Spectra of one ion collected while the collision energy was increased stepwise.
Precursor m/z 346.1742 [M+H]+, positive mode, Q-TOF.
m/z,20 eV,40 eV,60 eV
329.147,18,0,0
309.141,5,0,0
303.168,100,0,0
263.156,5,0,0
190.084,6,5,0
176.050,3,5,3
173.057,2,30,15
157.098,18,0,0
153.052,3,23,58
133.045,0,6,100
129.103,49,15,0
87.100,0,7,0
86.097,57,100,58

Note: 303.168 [C15H22F3N2O+] is the top peak at low CE, replaced by 133.045 [C9H6F+] once the energy is high.
Fragments	329.147 C16H20F3N2O2+, 303.168 C15H22F3N2O+, 173.057 C9H8F3+, 157.098 C7H13N2O2+, 133.045 C9H6F+, 129.103 C6H13N2O+, 86.097 C5H12N+
Formula	C16H22F3N3O2
Smiles	CC(C)CC(NC(N)=O)C(=O)NCCc1ccc(C(F)(F)F)cc1
